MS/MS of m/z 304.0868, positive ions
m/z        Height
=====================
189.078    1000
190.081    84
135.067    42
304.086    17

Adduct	[M+H]+
Formula	C13H13N5O2S
Fragments	189.078 C9H9N4O+; 135.067 C6H7N4+
Rdbe	10
Smiles	Cc1cnc(-c2noc(CCn3c(C)csc3=O)n2)nc1
Name	4-methyl-3-{2-[3-(5-methylpyrimidin-2-yl)-1,2,4-oxadiazol-5-yl]ethyl}-2,3-dihydro-1,3-thiazol-2-one
Instrument	Bruker timsTOF Pro 2
Collision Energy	20 eV
Ccs	162.5
